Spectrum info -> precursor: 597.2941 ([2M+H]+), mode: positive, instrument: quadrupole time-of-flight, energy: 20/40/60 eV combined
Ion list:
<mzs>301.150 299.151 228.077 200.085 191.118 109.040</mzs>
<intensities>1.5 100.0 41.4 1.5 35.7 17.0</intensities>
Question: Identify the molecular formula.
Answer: C16H18N4O2
Question: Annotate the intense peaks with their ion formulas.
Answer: 299.151 C16H19N4O2+; 228.077 C12H10N3O2+; 191.118 C11H15N2O+; 109.040 C5H5N2O+
Question: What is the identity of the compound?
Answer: 3-methyl-N-[3-(pyrrolidine-1-carbonyl)phenyl]-1H-pyrazole-5-carboxamide
Question: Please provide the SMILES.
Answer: Cc1cc(C(=O)Nc2cccc(C(=O)N3CCCC3)c2)[nH]n1
